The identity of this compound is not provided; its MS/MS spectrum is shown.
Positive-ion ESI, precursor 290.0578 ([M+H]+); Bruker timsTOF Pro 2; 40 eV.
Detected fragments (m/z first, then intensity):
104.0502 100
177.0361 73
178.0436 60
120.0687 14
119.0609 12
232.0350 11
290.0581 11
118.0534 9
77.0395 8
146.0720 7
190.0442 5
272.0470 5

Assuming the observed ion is [M+H]+, M is 290.0578 - 1.0073 = 289.0505 Da.
Mass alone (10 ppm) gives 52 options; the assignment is C11H10F3N3OS, error +3.0 ppm, RDBE 7.
Product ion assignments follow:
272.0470 C11H9F3N3S+, loss of water (H2O)
178.0436 C8H8N3S+, loss of C3H3F3O
77.0395 C3H6FO+, loss of C8H5F2N3S
Putative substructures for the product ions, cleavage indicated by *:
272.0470 *C(CSc1nnc(-c2ccccc2)[nH]1)C(F)(F)F
178.0436 *Sc1nnc(-c2ccccc2)[nH]1
All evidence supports C11H10F3N3OS with the connectivity c1(-c2ccccc2)nnc(SCC(O)C(F)(F)F)[nH]1.
